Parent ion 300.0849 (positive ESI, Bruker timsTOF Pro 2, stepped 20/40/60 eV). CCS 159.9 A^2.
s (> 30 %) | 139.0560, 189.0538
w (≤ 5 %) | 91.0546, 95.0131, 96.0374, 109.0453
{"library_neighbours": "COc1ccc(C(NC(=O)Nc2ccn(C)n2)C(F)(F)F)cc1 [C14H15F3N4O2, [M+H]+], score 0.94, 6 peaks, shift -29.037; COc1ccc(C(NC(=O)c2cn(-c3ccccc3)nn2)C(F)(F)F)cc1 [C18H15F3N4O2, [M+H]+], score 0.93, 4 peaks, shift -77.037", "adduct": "[M+H]+", "neutral_mass": "299.0769", "formula": "C14H12F3NO3", "groups": "amide, methoxy, benzene ring, furan, trifluoromethyl", "smiles": "COc1ccc(C(NC(=O)c2ccco2)C(F)(F)F)cc1"}
